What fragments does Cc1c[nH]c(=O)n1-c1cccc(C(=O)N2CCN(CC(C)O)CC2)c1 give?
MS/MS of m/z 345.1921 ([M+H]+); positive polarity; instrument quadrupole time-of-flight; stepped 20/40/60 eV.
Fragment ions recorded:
103.0552 4
118.0660 6
127.1237 3
130.0659 16
145.0768 11
173.0719 81
200.0821 4
201.0671 67
244.1090 6
302.1505 4
327.1825 32
345.1933 100
Collision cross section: 180.6
